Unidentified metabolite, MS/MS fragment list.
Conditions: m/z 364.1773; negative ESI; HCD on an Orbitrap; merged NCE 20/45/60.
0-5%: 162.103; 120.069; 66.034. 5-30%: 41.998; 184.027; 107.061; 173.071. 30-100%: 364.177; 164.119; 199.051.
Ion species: [M-H]-
Molecular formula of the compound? C20H23N5O2
Molecular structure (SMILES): Cc1[nH]ncc1C1CCN(C(=O)Nc2ccc3ccc(=O)n(C)c3c2)CC1
